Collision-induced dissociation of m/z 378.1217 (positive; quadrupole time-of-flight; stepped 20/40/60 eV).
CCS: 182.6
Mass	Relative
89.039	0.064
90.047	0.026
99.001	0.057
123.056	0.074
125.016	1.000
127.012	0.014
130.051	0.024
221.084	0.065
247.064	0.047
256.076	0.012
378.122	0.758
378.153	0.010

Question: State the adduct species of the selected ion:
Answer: [M+H]+
Question: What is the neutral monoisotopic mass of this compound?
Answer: 377.1142
Question: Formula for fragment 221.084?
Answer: C12H14ClN2+
Question: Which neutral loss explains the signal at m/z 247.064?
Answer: C5H9NO3
Question: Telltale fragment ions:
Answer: 125.016 = chlorobenzyl
Question: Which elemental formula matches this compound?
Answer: C18H20ClN3O4
Question: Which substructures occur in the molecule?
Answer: carboxylic acid; amide; benzene ring; morpholine; pyrazole; aryl chloride
Question: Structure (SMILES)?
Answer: Cc1nn(Cc2ccccc2Cl)c(C)c1C(=O)N1CCOC(C(=O)O)C1
